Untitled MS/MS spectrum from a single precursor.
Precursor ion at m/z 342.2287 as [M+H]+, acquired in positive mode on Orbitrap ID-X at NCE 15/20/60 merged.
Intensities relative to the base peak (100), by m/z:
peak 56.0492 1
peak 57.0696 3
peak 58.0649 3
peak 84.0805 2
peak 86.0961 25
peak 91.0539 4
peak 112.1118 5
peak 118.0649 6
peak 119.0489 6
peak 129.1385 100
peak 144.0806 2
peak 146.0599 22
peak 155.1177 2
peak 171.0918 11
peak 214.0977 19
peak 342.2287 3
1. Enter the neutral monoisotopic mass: 341.2216
2. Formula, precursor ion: C19H28N5O+
3. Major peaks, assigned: 214.0977 C12H12N3O+; 171.0918 C11H11N2+; 146.0599 C9H8NO+; 129.1385 C7H17N2+; 86.0961 C5H12N+
4. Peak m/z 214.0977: C12H12N3O+
5. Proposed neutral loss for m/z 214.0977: C7H16N2
6. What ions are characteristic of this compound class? 91.0539 = benzyl/tropylium, 57.0696 = butyl cation
7. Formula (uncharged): C19H27N5O
8. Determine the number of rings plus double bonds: 9
9. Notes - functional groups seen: secondary amine; urea; benzene ring; pyrazole
10. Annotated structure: CC1(C)CN(C(=O)NCc2ccccc2Cn2cccn2)CCCN1
